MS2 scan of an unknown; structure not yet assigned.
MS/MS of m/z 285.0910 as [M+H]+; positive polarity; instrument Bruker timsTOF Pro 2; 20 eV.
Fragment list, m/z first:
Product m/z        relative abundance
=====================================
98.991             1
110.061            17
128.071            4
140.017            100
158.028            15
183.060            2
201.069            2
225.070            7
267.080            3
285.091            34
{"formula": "C12H16N2O4S", "smiles": "Cc1nc(C(=O)N2CCOC(CC(=O)O)C2)c(C)s1"}
